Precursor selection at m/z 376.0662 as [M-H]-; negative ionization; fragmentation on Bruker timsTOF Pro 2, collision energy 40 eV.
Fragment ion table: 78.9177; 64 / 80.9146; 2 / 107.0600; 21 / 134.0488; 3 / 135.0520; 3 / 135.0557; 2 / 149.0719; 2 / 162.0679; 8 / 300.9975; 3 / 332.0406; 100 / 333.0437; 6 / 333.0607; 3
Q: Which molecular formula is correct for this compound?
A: C17H20BrN3O2
Q: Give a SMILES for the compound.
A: N(C)(Cc1ccc(Br)cc1)C(=O)c1n[nH]c2c1CC(C)OC2C
Q: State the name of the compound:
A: rac-(5R,7S)-N-[(4-bromophenyl)methyl]-N,5,7-trimethyl-1H,4H,5H,7H-pyrano[3,4-c]pyrazole-3-carboxamide
